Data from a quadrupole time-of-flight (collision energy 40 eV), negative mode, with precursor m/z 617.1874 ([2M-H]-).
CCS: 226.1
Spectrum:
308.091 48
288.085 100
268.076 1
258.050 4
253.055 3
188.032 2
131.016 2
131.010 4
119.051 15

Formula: C16H14F3NO2
Smiles: CC(c1cccc(O)c1)N(C)C(=O)c1ccc(F)c(F)c1F
